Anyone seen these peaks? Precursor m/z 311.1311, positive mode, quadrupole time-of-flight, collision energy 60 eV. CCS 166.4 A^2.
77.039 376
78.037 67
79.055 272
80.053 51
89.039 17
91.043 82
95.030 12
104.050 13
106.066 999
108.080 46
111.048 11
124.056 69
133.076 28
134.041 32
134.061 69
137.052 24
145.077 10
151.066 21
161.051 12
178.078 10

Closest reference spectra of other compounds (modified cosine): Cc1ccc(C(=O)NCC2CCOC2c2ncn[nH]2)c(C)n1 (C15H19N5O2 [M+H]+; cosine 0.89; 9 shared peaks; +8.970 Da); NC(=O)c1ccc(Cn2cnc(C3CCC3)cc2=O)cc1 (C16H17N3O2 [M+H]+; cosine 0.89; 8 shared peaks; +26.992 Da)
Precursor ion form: [M+H]+
Determine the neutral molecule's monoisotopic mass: 310.1230
Possible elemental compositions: C14H24F2OS2 (+0.5 ppm), C17H15FN4O (+2.7 ppm), C12H21F2N2O3P (-6.3 ppm), C20H14N4 (+6.4 ppm); 39 CHNOPSFCl formulas within 10 ppm
Chemical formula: C17H15FN4O
Which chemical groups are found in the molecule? amide; benzene ring; pyridine; pyrazole; aryl fluoride
Annotated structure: C(=O)(Nc1ccnn1-c1cccc(F)c1)c1ccc(C)nc1C
